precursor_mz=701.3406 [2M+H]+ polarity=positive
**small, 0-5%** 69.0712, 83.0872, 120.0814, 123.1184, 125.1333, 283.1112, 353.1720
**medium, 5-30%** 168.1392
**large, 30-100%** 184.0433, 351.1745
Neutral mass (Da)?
350.1664
Predicted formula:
C18H26N2O3S
Groups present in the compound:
amide, sulfonamide, benzene ring
Candidate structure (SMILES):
CC1(C)C(C=C(C)C)C1C(=O)NC(C)c1ccc(S(N)(=O)=O)cc1
Instrument:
Bruker timsTOF Pro 2
Collision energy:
20/40/60 eV combined
CCS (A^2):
262.1
